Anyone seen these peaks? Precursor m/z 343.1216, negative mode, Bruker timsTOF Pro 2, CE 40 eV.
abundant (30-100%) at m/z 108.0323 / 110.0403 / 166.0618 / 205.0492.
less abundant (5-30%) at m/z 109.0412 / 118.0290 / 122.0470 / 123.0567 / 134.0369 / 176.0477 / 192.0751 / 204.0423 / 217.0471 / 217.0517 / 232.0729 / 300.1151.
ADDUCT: [M-H]-
NEUTRAL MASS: 344.1285
FORMULA: C17H17FN4O3
SMILES: CN(C(=O)c1cc(C(N)=O)c[nH]1)C1CCN(c2ccccc2F)C1=O
